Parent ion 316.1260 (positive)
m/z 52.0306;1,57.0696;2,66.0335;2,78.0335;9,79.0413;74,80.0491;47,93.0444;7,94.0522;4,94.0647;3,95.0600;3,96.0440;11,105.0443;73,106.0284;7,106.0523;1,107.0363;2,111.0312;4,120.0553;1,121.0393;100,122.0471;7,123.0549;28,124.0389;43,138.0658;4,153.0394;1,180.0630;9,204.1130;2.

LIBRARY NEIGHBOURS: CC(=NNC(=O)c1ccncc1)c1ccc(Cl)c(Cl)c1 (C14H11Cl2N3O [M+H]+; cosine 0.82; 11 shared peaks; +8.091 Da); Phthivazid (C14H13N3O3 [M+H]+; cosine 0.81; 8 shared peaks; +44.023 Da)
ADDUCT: [M+H]+
NEUTRAL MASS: 315.1195
FORMULA: C14H16F3N3O2
FRAGMENTS: 121.0393 C6H5N2O+; 105.0443 C6H5N2+; 79.0413 C5H5N+
SMILES: CC(C)CC1=NN(C(=O)c2ccncc2)C(O)(C(F)(F)F)C1
INSTRUMENT: Orbitrap ID-X
COLLISION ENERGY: 60% (normalized)
